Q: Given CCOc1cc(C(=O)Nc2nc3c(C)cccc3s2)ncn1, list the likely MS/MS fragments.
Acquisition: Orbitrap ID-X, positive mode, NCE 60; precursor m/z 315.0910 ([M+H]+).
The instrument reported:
strong (>30%): 191.0274 [C9H7N2OS+] 68.0130 97.0396 [C4H5N2O+] 165.0481 [C8H9N2S+]
medium (5-30%): 70.0286 215.0275 95.0239 [C4H3N2O+] 193.0431 [C9H9N2OS+] 56.0494 45.0447 148.0215 [C8H6NS+]
